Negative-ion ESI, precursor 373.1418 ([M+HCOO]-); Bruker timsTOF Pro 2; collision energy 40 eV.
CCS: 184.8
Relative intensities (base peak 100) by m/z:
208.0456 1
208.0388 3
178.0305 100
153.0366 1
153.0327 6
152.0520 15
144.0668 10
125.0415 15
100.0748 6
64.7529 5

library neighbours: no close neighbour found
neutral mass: 328.1435
candidate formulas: C14H27F2O2PS (-0.4 ppm), C15H21FN2O5 (+0.4 ppm), C21H19F3 (-0.9 ppm), C15H30ClFS2 (-7.8 ppm); 50 CHNOPSFCl formulas within 10 ppm
formula: C15H21FN2O5
name: 1-[(6-fluoro-2,4-dihydro-1,3-benzodioxin-8-yl)methyl]-3-(1-hydroxy-4-methoxybutan-2-yl)urea
smiles: COCCC(CO)NC(=O)NCc1cc(F)cc2c1OCOC2
